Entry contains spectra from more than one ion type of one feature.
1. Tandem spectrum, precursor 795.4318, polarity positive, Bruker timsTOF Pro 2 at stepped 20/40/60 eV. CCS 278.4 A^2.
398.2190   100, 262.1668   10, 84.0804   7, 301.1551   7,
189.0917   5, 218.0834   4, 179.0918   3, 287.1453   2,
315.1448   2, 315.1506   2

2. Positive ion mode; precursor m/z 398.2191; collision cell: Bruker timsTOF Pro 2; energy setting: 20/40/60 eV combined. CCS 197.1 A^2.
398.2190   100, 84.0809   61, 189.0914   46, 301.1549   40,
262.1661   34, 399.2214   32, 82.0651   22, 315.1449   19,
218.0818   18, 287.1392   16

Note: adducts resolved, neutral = 397.2123 from 795.4318 as [2M+H]+; 397.2118 from 398.2191 as [M+H]+.
formula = C21H27N5O3
fragments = from the [2M+H]+ precursor, 398.2190 C21H28N5O3+, 262.1668 C13H20N5O+, 189.0917 C12H13O2+, 84.0804 C5H10N+
smiles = Cc1c(C(=O)N2CCCC2c2cccc3c2OCCO3)nnn1C1CCNCC1
